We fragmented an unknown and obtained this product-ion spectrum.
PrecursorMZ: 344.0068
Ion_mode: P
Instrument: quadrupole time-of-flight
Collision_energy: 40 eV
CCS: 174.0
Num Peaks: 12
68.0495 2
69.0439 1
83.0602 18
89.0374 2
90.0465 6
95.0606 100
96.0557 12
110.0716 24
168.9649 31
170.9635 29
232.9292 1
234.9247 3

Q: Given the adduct [M+H]+, what is the neutral mass? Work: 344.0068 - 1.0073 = 342.9995 Da.
Elemental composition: C12H14BrN3O2S, +1.5 ppm, RDBE 7.
Reading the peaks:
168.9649 C7H6Br+, loss of C5H9N3O2S
110.0716 C5H8N3+, loss of C7H7BrO2S
96.0557 C4H6N3+, loss of C8H9BrO2S
95.0606 C5H7N2+, loss of C7H8BrNO2S
83.0602 C4H7N2+, loss of C8H8BrNO2S
Parts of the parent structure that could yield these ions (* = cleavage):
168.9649 *c1cccc(Br)c1C
110.0716 *NCc1cnn(C)c1
96.0557 *NCc1cnn(*)c1
95.0606 *Cc1cnn(C)c1
Structure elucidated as Cc1c(Br)cccc1S(=O)(=O)NCc1cnn(C)c1; its formula is C12H14BrN3O2S.
Isomers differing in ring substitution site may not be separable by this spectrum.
